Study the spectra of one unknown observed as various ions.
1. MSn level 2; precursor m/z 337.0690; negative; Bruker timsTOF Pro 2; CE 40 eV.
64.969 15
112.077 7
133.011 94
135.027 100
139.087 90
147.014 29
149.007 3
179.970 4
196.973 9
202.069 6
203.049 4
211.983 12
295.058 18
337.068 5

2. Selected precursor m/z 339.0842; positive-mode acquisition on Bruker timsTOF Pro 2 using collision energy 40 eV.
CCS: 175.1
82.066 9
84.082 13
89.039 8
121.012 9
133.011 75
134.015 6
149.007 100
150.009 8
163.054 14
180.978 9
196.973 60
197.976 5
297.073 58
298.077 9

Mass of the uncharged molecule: 338.0763 from 337.0690 as [M-H]-; 338.0769 from 339.0842 as [M+H]+.
Q: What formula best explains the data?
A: C15H18N2O3S2
Q: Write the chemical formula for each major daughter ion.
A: from the [M-H]- precursor, 295.058 C13H15N2O2S2-, 139.087 C7H11N2O-, 135.027 C8H7S-, 133.011 C8H5S-, 64.969 HO2S-
Q: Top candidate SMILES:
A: CC(=O)N1CCC(CNS(=O)(=O)c2csc3ccccc23)C1
Q: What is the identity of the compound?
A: N-[(1-acetylpyrrolidin-3-yl)methyl]-1-benzothiophene-3-sulfonamide
